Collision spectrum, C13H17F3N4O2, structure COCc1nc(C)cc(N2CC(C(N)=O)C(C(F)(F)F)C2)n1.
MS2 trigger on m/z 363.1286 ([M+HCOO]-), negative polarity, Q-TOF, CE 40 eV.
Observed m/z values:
S (>30%): 257.1055	152.0834	112.0204	92.0141. M (5-30%): 214.0979	199.0751	132.0262. W (<5%): 234.1037	226.0851	187.0879	178.0626	143.0611.
CCS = 182.0
